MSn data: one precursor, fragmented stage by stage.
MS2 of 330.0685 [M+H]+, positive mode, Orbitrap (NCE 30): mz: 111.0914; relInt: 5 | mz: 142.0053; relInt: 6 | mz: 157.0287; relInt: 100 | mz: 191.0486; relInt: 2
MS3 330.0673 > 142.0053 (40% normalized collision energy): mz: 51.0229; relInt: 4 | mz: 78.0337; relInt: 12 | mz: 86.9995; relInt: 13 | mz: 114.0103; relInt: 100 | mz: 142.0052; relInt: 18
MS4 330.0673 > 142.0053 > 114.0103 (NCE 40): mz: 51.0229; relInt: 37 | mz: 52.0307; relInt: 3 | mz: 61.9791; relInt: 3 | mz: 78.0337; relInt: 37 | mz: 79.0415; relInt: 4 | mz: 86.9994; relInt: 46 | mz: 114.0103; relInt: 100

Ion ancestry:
C13H17ClN3O3S+ -(C7H12N2O2S)-> C6H5ClNO+ -(CO)-> C5H5ClN+
Q: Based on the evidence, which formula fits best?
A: C13H16ClN3O3S
Q: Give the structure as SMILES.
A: COc1ccc(NS(=O)(=O)c2cn(C(C)C)cn2)cc1Cl
